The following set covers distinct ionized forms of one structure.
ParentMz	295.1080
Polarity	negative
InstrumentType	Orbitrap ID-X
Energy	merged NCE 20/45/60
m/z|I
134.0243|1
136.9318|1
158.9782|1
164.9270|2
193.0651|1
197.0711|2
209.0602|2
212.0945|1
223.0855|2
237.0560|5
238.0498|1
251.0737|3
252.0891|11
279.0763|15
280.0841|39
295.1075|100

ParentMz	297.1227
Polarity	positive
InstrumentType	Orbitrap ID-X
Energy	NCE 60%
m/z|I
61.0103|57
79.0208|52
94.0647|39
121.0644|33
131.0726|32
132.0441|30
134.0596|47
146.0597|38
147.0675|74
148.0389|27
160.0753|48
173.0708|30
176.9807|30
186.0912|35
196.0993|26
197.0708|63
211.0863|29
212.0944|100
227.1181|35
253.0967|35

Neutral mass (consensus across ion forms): 296.1153 from 295.1080 as [M-H]-, 296.1154 from 297.1227 as [M+H]+
What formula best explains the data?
C17H16N2O3
Peak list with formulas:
from the [M+H]+ precursor, 253.0967 C15H13N2O2+; 173.0708 C10H9N2O+
Which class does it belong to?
Pyrazoles
Report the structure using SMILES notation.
c1(-c2n[nH]c(C)c2-c2ccc(OC)cc2)ccc(O)cc1O
